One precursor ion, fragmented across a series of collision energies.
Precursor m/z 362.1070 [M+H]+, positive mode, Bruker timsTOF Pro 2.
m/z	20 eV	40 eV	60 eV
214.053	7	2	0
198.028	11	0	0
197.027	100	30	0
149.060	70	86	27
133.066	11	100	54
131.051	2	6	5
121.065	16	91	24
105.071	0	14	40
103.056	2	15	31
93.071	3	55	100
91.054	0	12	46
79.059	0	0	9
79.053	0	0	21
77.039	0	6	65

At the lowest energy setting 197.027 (C9H9O3S+) is the base peak; at the highest, 93.071 (C7H9+) is.
Q: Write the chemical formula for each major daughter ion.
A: 197.027 C9H9O3S+; 149.060 C9H9O2+; 133.066 C9H9O+; 121.065 C8H9O+; 105.071 C8H9+; 103.056 C8H7+; 93.071 C7H9+; 91.054 C7H7+
Q: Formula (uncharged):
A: C18H19NO5S
Q: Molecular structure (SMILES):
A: CC1Cc2cc(S(=O)(=O)NCc3ccccc3CC(=O)O)ccc2O1
